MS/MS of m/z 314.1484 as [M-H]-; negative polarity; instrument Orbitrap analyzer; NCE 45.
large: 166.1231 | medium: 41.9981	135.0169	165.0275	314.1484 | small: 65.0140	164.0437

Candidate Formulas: C13H17N9O (+0.2 ppm), C15H20F3N3O (-0.5 ppm), C10H26FN5OS2 (-1.9 ppm), C12H21F4N3O2 (-4.2 ppm), C8H17F4N9 (+4.4 ppm); 15 CHNOPSFCl formulas within 5 ppm
Formula: C15H20F3N3O
Groups: amide; imidazole; trifluoromethyl
Smiles: O=C(NCc1ncc(C(F)(F)F)[nH]1)C1CC1C1CCCCC1
